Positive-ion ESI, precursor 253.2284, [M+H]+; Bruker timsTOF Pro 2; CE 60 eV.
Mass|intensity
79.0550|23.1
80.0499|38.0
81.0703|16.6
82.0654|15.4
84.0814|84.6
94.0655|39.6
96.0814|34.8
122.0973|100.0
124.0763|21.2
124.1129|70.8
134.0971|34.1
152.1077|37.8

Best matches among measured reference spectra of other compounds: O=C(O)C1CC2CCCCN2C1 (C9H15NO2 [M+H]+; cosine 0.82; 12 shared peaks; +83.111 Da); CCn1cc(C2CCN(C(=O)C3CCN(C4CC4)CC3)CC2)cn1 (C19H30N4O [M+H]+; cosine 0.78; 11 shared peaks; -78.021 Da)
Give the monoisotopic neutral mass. 252.2202
Composition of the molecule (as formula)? C15H28N2O
Which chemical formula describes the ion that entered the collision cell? C15H29N2O+
Anyone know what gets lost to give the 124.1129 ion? C7H15NO
Marker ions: 84.0814 = tetrahydropyridinium (piperidine type)
Proposed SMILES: CC(NC(=O)C1CC2CCCCN2C1)C(C)(C)C
